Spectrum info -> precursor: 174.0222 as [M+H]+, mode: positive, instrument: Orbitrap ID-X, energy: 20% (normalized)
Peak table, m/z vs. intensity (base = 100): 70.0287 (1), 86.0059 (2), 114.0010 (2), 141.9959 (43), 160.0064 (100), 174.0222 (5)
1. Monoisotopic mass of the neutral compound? 173.0147
2. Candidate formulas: C6H7NO3S (+1.5 ppm), C4H9F2NS2 (+2.8 ppm), C6H5ClFN3 (-3.9 ppm); 4 CHNOPSFCl formulas within 5 ppm
3. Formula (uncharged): C6H7NO3S
4. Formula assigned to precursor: C6H8NO3S+
5. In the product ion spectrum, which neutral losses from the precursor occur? CH4O (methanol) to 141.9959
6. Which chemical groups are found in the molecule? carboxylic acid; methoxy; thiazole
7. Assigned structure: COCc1ncc(C(=O)O)s1
